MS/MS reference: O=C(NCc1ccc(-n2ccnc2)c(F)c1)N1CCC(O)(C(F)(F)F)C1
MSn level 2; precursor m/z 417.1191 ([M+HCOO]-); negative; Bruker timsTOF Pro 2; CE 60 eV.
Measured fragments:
216.059 = 0.14
161.051 = 1.00
141.045 = 0.19
110.035 = 0.02
110.025 = 0.15
91.029 = 0.03
84.046 = 0.08
82.030 = 0.13
68.997 = 0.02
